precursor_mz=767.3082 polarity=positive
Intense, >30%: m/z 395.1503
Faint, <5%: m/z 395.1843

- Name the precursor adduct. [2M+Na]+
- Neutral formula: C19H21FN4O3
- Which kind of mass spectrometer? Bruker timsTOF Pro 2
- CE: 40 eV
- Collision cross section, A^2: 257.8
